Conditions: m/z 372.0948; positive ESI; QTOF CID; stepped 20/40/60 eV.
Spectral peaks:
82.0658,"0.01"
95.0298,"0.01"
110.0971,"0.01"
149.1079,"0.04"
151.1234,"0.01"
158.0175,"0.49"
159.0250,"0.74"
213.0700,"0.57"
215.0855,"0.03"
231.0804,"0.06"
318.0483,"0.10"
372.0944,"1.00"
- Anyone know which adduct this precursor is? [M+H]+
- Elemental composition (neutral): C16H19ClFN3O2S
- Structure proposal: CCc1nc(S(=O)(=O)N(C)c2ccc(F)cc2Cl)cn1CC1CC1
- Name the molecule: N-(2-chloro-4-fluorophenyl)-1-(cyclopropylmethyl)-2-ethyl-N-methyl-1H-imidazole-4-sulfonamide
